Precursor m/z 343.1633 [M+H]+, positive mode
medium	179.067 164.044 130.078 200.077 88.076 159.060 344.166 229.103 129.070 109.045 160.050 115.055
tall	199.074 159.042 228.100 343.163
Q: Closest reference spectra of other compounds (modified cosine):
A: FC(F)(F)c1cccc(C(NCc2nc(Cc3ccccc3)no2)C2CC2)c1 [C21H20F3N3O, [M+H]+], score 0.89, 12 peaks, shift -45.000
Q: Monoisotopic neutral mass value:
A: 342.1555
Q: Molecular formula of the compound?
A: C17H21F3N2O2
Q: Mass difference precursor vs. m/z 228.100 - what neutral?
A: C5H9NO2
Q: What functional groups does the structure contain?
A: amide; secondary amine; benzene ring; morpholine; trifluoromethyl
Q: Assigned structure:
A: O=C(CNC(c1cccc(C(F)(F)F)c1)C1CC1)N1CCOCC1
Q: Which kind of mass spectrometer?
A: Bruker timsTOF Pro 2
Q: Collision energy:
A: 20/40/60 eV combined
Q: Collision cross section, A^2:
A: 188.2
